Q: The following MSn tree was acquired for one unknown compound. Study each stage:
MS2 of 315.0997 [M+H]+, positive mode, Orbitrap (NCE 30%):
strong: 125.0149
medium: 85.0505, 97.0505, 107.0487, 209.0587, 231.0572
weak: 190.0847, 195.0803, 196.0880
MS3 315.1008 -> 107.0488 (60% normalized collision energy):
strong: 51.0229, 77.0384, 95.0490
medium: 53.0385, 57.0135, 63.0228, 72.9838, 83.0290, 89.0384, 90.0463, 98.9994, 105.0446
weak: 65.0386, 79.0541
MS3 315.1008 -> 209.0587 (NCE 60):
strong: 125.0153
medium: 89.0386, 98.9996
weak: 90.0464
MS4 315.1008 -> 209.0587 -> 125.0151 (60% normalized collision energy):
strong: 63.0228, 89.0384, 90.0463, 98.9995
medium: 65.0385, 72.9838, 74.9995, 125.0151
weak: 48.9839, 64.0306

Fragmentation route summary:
C16H16ClN4O+ -(C9H9ClN4)-> C7H7O+
{"formula": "C16H15ClN4O", "smiles": "Clc1cccc(COc2ccccc2CNc2ncn[nH]2)c1"}
